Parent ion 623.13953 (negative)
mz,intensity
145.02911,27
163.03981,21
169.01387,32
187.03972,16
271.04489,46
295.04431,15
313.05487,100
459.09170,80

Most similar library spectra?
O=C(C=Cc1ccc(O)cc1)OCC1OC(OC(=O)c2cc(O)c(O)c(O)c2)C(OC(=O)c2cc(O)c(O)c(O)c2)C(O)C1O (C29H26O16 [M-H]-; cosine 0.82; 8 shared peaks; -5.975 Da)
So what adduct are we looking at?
[M-H]-
Possible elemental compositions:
C31H28O14 (-1.8 ppm), C19H26ClFN10O11 (+2.1 ppm), C22H31Cl2FN8O6S (+3.2 ppm); 549 CHNOPSFCl formulas within 5 ppm
Determine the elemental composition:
C31H28O14
Structural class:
Phenylpropanoids and polyketides > Tannins
Functional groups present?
ester; phenol; alcohol; glycoside; benzene ring
Give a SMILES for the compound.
C(=Cc1ccc(O)cc1)C(=O)OCC1OC(OC(=O)c2cc(O)c(O)c(O)c2)C(OC(=O)C=Cc2ccc(O)cc2)C(O)C1O
MS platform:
Orbitrap ID-X
Energy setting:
30% (normalized)
